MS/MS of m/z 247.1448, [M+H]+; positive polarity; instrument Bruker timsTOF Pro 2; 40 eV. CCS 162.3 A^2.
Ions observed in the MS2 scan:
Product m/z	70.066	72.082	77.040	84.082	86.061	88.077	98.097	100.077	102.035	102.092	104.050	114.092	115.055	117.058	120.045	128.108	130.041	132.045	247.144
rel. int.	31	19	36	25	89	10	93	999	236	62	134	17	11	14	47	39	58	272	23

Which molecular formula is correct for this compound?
C14H18N2O2
Which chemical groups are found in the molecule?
tertiary amine, nitrile, benzene ring, morpholine
Any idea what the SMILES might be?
N#Cc1ccc(OCCCN2CCOCC2)cc1
